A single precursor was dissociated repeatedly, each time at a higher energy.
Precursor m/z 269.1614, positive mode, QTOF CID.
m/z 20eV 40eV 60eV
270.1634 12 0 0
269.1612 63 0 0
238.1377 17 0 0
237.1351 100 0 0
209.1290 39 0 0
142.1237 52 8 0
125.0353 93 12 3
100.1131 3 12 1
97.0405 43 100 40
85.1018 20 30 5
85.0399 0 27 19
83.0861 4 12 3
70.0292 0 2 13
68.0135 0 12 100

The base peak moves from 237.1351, C11H17N4O2+, at the lowest energy to 68.0135, C3H2NO+, at the highest.
ADDUCT: [M+H]+
FORMULA: C12H20N4O3
SMILES: COC(=O)c1cn(CC(=O)NC(C)C(C)(C)C)nn1
NAME: methyl 1-{[(3,3-dimethylbutan-2-yl)carbamoyl]methyl}-1H-1,2,3-triazole-4-carboxylate
